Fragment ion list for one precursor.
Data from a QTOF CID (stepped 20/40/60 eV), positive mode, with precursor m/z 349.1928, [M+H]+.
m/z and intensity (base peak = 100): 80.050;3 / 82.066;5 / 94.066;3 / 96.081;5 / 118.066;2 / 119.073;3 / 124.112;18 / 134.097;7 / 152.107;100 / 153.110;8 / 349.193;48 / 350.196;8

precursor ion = C19H26FN2O3+
formula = C19H25FN2O3
rdbe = 8
groups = ester; amide; tertiary amine; benzene ring; piperidine; aryl fluoride
smiles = CCOC(=O)c1ccc(F)c(C)c1NC(=O)C1CCN(C2CC2)CC1
